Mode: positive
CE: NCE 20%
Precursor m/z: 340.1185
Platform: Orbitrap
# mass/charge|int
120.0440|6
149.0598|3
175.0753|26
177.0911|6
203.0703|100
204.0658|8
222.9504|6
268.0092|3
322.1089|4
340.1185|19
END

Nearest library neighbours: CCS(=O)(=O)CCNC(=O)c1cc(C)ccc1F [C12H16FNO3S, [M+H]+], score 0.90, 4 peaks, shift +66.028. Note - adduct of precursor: [M+H]+. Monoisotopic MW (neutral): 339.1107. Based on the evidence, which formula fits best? C19H17NO5. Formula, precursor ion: C19H18NO5+. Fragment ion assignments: 204.0658 C11H10NO3+, 203.0703 C12H11O3+, 175.0753 C11H11O2+. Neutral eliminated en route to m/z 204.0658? C8H8O2. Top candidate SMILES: O=C(O)c1ccc(NC(=O)C2CC2c2ccc3c(c2)OCCO3)cc1.
